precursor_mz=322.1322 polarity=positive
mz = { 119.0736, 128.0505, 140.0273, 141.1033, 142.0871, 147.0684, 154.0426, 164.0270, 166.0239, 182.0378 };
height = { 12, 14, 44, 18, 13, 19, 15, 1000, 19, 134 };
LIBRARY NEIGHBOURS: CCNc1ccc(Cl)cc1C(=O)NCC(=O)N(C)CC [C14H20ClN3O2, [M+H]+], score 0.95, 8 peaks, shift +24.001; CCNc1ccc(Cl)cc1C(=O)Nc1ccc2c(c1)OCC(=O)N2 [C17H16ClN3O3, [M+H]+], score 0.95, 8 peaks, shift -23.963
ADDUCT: [M+H]+
CANDIDATE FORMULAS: C16H20ClN3O2 (+1.6 ppm), C9H22F3N5S2 (-6.1 ppm), C17H15N5O2 (+7.3 ppm); 45 CHNOPSFCl formulas within 10 ppm
FORMULA: C16H20ClN3O2
SMILES: CCNc1ccc(Cl)cc1C(=O)N1CC(NC(=O)C2CC2)C1
NAME: N-{1-[5-chloro-2-(ethylamino)benzoyl]azetidin-3-yl}cyclopropanecarboxamide
INSTRUMENT: Bruker timsTOF Pro 2
COLLISION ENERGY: 40 eV
CCS: 171.5
